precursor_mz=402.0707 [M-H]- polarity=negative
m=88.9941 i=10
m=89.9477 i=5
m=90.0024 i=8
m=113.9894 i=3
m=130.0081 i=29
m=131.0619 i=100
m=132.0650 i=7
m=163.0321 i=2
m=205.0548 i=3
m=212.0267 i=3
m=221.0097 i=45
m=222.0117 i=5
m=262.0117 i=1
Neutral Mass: 403.0773
Formula: C17H17N5O3S2
Precursor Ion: C17H16N5O3S2-
Fragments: 90.0024 C2H4NOS-
Smiles: Cc1ccc(Nc2nnc(SCC(=O)NC(=O)NCc3ccco3)s2)cc1
Instrument: Bruker timsTOF Pro 2
Collision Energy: 40 eV
Ccs: 202.3
